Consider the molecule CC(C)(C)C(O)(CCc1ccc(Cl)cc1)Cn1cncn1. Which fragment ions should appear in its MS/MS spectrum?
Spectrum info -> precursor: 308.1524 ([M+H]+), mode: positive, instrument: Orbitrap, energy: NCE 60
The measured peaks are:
'57.0697' '2'
'59.0490' '3'
'70.0398' '100'
'125.0152' '9'
